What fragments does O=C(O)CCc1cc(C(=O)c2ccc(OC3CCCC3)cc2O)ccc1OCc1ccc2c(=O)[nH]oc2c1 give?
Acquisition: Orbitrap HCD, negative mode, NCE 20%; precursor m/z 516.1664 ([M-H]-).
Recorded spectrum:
(351.1221 100%) (C21H19O5-) | (516.1638 65%) (C29H26NO8-) | (164.0352 31%) (C8H6NO3-) | (369.1328 28%) (C21H21O6-) | (312.0867 6%) (C17H14NO5-) | (221.0815 2%)
